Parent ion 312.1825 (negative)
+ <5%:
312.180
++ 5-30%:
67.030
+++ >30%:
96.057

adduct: [M-H]-
formula: C17H23N5O
fragments: 96.057 C4H6N3-; 67.030 C3H3N2-
smiles: C1CCCN1c1cccc(C(C)NC(=O)NCc2cc[nH]n2)c1
name: 3-[(1H-pyrazol-3-yl)methyl]-1-{1-[3-(pyrrolidin-1-yl)phenyl]ethyl}urea
instrument: Bruker timsTOF Pro 2
collision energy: 20/40/60 eV combined
ccs: 178.2
